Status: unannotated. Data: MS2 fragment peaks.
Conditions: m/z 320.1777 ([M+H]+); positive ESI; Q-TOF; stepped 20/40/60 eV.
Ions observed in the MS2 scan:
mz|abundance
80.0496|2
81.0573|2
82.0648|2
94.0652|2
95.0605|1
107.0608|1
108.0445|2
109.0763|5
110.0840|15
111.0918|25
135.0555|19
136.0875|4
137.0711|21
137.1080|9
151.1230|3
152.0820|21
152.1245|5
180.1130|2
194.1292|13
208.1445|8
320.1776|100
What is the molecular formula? C17H22FN3O2
Any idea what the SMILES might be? CCC(CNC(=O)c1c(C)nn(C)c1C)Oc1ccccc1F
